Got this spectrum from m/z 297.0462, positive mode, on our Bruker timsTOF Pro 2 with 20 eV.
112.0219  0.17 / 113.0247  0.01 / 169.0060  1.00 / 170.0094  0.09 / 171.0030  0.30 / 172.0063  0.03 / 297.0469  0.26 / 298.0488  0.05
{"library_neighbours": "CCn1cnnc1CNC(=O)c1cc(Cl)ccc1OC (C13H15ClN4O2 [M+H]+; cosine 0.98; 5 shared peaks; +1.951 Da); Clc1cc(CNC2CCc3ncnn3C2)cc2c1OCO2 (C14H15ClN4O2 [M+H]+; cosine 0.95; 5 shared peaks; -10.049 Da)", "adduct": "[M+H]+", "neutral_mass": "296.0386", "formula": "C13H13ClN2O2S", "fragments": "112.0219 C5H6NS+", "groups": "amide; methoxy; benzene ring; thiazole; aryl chloride", "smiles": "COc1ccc(Cl)cc1C(=O)NCc1nc(C)cs1", "name": "5-chloro-2-methoxy-N-[(4-methyl-1,3-thiazol-2-yl)methyl]benzamide"}
